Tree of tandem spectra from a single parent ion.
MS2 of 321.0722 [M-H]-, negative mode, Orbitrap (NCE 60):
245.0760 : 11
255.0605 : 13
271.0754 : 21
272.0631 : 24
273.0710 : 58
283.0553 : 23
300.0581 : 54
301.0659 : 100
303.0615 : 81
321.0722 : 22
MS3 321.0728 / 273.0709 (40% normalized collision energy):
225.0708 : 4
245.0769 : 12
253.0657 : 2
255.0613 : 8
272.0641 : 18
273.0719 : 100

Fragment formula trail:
C20H11F2O2-, minus CHFO gives C19H10FO-
{"formula": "C20H12F2O2", "smiles": "Oc1c(F)cc2ccccc2c1-c1c(O)c(F)cc2ccccc12", "name": "(S)-3,3'-Difluoro-[1,1'-binaphthalene]-2,2'-diol"}
